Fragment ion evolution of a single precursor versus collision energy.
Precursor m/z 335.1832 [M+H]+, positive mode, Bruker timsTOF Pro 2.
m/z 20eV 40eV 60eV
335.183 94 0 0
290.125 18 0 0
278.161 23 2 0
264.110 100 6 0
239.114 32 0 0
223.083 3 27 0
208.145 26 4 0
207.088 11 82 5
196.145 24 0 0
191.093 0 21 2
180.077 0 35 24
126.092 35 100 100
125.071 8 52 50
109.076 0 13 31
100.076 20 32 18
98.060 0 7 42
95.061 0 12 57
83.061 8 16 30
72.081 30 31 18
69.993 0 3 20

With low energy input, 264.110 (C11H14N5O3+) is the prominent product ion; with high energy input, 126.092 (C7H12NO+) is.
{"formula": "C15H22N6O3", "smiles": "CCN1CCOC(CNC(=O)c2nonc2C)C1c1ccnn1C", "name": "N-{[(2S,3S)-4-ethyl-3-(1-methyl-1H-pyrazol-5-yl)morpholin-2-yl]methyl}-4-methyl-1,2,5-oxadiazole-3-carboxamide"}
